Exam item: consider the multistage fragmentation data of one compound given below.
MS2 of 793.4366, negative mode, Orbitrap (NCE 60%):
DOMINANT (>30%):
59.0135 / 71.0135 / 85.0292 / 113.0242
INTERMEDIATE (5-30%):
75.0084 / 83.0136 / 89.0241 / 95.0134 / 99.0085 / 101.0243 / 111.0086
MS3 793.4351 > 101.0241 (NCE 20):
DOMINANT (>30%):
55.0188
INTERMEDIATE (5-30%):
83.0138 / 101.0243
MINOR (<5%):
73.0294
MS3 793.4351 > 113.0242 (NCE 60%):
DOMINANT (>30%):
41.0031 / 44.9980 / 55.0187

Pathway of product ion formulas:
C42H65O14- -(C38H60O11)-> C4H5O3-
C42H65O14- -(C37H60O11)-> C5H5O3-
ADDUCT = [M-H]-
FORMULA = C42H66O14
CLASS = Terpene glycosides
SMILES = CC1(C)CCC2(C(=O)O)CCC3(C)C(=CCC4C5(C)CCC(OC6OC(C(=O)O)C(O)C(OC7OC(CO)C(O)C(O)C7O)C6O)C(C)(C)C5CCC43C)C2C1
NAME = Calenduloside G
